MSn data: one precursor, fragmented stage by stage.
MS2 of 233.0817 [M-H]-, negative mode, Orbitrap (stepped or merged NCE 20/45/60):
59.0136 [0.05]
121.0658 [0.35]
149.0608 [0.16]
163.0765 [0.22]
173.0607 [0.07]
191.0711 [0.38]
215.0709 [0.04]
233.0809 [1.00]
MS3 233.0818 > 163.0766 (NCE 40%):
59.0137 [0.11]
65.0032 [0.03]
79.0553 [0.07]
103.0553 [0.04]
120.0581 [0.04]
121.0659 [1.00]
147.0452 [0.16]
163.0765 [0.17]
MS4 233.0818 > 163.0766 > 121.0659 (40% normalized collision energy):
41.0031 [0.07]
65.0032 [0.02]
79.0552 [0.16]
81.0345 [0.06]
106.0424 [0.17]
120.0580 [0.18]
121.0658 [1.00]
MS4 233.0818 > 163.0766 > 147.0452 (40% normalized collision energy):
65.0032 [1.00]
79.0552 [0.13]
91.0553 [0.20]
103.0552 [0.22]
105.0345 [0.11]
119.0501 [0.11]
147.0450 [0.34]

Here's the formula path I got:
C13H13O4- -(C3H2O2)-> C10H11O2- -(C2H2O)-> C8H9O-
C13H13O4- -(C3H2O2)-> C10H11O2- -(CH4)-> C9H7O2-
formula	C13H14O4
class	Benzenoids / Tetralins
name	GTRI-02
smiles	c1(C)c(C(C)=O)c(O)cc2c1C(=O)CC(O)C2
